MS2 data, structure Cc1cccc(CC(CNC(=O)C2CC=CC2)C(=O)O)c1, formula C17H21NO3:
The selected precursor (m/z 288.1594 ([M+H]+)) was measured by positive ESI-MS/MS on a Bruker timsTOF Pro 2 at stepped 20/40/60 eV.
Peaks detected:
67.0545, 13 <C5H7+>
91.0545, 25 <C7H7+>
112.0762, 24 <C6H10NO+>
116.0623, 16 <C9H8+>
131.0860, 35 <C10H11+>
147.0814, 28 <C10H11O+>
159.0812, 100 <C11H11O+>
176.1079, 13 <C11H14NO+>
